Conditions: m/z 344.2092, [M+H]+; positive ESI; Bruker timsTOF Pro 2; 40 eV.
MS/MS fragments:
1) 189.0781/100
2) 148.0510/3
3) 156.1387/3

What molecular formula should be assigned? C18H25N5O2
What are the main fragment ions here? 189.0781 C9H9N4O+
Hydrogen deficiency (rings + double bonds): 9
Putative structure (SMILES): Cc1nn(C)c2ncc(NC(=O)N3CCCC3C3CCOCC3)cc12
